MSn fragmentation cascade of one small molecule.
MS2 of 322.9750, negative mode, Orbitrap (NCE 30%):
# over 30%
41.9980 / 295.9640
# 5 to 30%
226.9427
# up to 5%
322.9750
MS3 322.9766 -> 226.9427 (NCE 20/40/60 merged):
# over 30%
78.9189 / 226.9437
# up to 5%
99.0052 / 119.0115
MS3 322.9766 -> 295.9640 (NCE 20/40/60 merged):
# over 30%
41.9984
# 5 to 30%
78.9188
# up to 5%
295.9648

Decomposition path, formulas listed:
C9H7BrF3N4O- -(C4H4N2O)-> C5H3BrF3N2-
C9H7BrF3N4O- -(CHN)-> C8H6BrF3N3O-
adduct: [M-H]-
formula: C9H8BrF3N4O
smiles: Cc1c(Br)c(C(F)(F)F)nn1CC(=O)NCC#N
